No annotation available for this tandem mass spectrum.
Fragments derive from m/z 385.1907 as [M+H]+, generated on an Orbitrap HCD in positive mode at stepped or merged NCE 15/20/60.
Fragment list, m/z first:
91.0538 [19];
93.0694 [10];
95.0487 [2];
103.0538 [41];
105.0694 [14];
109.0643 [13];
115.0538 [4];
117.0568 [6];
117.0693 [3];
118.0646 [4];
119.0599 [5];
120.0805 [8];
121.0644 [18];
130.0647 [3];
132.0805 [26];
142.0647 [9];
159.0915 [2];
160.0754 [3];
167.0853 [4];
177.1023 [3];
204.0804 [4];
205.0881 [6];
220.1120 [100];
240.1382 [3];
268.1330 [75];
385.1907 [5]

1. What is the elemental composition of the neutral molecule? C25H24N2O2
2. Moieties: amide; benzene ring; indole
3. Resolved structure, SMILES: c1ccc(C)cc1OCC(=O)NCC(c1ccccc1)c1c[nH]c2ccccc12
